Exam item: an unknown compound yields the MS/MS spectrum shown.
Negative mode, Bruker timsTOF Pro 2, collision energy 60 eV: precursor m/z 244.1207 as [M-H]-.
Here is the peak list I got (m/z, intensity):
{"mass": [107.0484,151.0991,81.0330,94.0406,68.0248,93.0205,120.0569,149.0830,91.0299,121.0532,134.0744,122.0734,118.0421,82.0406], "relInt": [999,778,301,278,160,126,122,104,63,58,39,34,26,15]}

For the [M-H]- case the neutral comes to 244.1207 + 1.0073 = 245.1280 Da.
Formula: C12H15N5O, +1.3 ppm, RDBE 8 (one of 8 candidates at 10 ppm).
Assign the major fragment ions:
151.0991 C7H11N4-, loss of C5H3NO
149.0830 C7H9N4-, loss of C5H5NO
121.0532 C5H5N4-, loss of C7H9NO
120.0569 C6H6N3-, loss of C6H8N2O
94.0406 C4H4N3-, loss of C8H10N2O
93.0205 C3HN4-, loss of C9H13NO
91.0299 C5H3N2-, loss of C7H11N3O
81.0330 C5H5O-, loss of C7H9N5
68.0248 C2H2N3-, loss of C10H12N2O
Which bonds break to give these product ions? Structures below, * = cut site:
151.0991 *N1CCCCC1c1nc[nH]n1
149.0830 *N1CCCCC1c1nc[nH]n1
120.0569 *CCCC(*)c1nc[nH]n1
94.0406 *CC(*)c1nc[nH]n1
Note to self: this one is O=C(c1ccc[nH]1)N1CCCCC1c1nc[nH]n1, C12H15N5O.
